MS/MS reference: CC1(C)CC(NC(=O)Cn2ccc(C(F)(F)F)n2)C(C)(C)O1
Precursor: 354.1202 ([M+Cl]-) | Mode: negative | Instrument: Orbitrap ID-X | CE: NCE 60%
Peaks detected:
Mz: [68.995, 89.014, 109.020, 129.026, 135.017, 149.033]
abundance: [7, 4, 4, 100, 8, 3]
